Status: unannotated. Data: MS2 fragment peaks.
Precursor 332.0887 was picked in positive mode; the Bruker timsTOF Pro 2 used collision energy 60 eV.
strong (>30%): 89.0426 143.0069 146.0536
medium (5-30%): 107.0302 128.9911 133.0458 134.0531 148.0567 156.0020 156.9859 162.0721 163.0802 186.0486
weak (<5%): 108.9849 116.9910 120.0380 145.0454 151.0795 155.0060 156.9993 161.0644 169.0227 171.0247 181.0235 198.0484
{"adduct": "[M+H]+", "formula": "C15H19ClFNO2S", "smiles": "CCC(SC)C(=O)NC1CCOC1c1ccc(Cl)c(F)c1"}
